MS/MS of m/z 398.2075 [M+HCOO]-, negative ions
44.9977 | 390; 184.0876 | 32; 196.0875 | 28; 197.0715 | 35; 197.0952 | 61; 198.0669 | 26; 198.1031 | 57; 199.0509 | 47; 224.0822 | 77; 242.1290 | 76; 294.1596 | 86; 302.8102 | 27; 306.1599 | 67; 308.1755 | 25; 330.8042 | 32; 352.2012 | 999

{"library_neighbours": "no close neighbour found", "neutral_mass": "353.2103", "formula": "C21H27N3O2", "fragments": "352.2012 C21H26N3O2-, 306.1599 C19H20N3O-, 294.1596 C18H20N3O-, 242.1290 C14H16N3O-, 224.0822 C13H10N3O-", "class": "Quinolines and derivatives / Aminoquinolines and derivatives", "groups": "amide, benzene ring, pyridine, morpholine", "smiles": "Cc1cc(N2CCOCC2)nc2ccc(NC(=O)C3CCCCC3)cc12", "instrument": "Orbitrap ID-X, MSn scans merged into one pseudo-MS2", "collision_energy": "NCE 15/20/40/60 merged"}
